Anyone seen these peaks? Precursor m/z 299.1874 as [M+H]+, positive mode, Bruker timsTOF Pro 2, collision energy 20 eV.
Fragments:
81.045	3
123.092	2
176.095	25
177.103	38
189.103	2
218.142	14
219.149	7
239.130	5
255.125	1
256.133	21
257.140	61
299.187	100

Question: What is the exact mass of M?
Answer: 298.1794
Question: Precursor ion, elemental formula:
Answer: C17H23N4O+
Question: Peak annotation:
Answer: 257.140 C14H17N4O+, 177.103 C10H13N2O+, 176.095 C10H12N2O+
Question: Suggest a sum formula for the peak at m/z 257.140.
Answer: C14H17N4O+
Question: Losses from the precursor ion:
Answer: C3H6 (propene) to 257.140
Question: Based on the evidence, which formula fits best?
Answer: C17H22N4O
Question: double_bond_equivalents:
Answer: 9
Question: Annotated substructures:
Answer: lactam; aniline nitrogen; benzene ring; pyrazole
Question: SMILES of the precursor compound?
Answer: n1ccc(CNc2ccc3c(c2)CCCC(=O)N3)n1C(C)C
